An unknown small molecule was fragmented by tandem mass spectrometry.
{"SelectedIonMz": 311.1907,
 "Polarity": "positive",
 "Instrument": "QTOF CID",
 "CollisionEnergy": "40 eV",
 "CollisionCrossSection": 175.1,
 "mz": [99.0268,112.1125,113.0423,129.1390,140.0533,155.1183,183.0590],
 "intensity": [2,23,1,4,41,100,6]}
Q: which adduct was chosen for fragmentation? [M+H]+
Which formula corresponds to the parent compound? C15H26N4OS
Assigned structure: CC(C)c1csc(CNC(=O)NC2CCC(N(C)C)C2)n1
